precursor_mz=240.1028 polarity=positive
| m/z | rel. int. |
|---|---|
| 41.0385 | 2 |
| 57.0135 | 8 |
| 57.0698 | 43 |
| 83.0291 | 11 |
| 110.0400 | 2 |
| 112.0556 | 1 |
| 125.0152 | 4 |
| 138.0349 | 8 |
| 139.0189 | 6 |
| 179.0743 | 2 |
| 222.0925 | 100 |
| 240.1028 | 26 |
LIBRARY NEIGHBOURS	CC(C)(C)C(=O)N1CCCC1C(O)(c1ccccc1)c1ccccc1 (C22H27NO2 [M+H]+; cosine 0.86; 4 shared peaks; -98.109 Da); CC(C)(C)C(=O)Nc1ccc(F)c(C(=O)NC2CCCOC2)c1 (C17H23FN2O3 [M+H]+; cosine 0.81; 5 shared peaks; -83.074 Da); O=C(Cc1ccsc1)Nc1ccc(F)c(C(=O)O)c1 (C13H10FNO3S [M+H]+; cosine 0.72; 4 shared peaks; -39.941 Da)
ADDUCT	[M+H]+
FORMULA	C12H14FNO3
FRAGMENTS	222.0925 C12H13FNO2+, 138.0349 C7H5FNO+, 57.0698 C4H9+
RDBE	6
SMILES	CC(C)(C)C(=O)Nc1ccc(F)c(C(=O)O)c1
INSTRUMENT	Orbitrap ID-X, MSn scans merged into one pseudo-MS2
COLLISION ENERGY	merged NCE 20/30/40/60
